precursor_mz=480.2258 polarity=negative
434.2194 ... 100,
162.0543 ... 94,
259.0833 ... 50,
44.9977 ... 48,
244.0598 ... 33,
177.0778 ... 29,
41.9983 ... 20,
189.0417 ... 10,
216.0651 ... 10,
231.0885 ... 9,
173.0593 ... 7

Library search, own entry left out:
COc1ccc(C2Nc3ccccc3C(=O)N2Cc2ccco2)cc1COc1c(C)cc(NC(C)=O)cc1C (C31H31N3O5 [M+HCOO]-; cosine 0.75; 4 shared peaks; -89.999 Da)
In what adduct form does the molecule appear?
[M+HCOO]-
Possible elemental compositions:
C24H29N5O3 (+1.3 ppm), C18H30N9O2P (+3.7 ppm), C17H37F3N3O2PS (-4.6 ppm); 48 CHNOPSFCl formulas within 5 ppm
Empirical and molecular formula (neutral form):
C24H29N5O3
Interpreted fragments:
434.2194 C24H28N5O3-, 259.0833 C12H11N4O3-, 231.0885 C11H11N4O2-, 216.0651 C10H8N4O2-, 189.0417 C8H5N4O2-, 177.0778 C8H9N4O-, 162.0543 C7H6N4O-, 41.9983 CNO-
Substructures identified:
amide; benzene ring; pyridine; piperidine; imidazole
Structure, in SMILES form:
Cn1c(=O)n(C)c2nc(NC(=O)CCC(=O)N3CCC(C)(c4ccccc4)CC3)ccc21
Which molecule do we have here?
N-{1,3-dimethyl-2-oxo-1H,2H,3H-imidazo[4,5-b]pyridin-5-yl}-4-(4-methyl-4-phenylpiperidin-1-yl)-4-oxobutanamide
Which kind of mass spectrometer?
Orbitrap ID-X, MSn scans merged into one pseudo-MS2
Which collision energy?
stepped or merged NCE 15/20/40/60
